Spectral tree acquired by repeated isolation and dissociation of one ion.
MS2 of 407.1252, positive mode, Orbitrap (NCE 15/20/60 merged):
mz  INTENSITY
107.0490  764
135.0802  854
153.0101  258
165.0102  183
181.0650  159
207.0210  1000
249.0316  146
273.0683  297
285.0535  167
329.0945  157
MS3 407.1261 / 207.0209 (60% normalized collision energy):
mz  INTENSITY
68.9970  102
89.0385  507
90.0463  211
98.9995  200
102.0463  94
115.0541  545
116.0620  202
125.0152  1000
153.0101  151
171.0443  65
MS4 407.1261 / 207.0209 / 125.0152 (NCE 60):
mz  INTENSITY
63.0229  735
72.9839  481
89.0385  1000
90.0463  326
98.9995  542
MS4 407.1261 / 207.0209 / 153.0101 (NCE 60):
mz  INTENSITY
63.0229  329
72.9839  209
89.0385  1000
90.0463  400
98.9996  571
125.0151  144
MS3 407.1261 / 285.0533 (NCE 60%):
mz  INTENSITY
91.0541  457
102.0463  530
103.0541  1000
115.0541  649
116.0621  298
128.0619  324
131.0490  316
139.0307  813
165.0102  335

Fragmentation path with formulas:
C21H24ClO6+, minus C10H16O4 gives C11H8ClO2+, minus C4H2O2 gives C7H6Cl+
C21H24ClO6+, minus C10H16O4 gives C11H8ClO2+, minus C3H2O gives C8H6ClO+
C21H24ClO6+, minus C8H10O gives C13H14ClO5+
{"adduct": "[M+H-H2O]+", "formula": "C21H25ClO7", "smiles": "CCOc1ccc(Cc2cc(C3(O)OC(CO)C(O)C(O)C3O)ccc2Cl)cc1", "name": "Dapagliflozin impurity"}
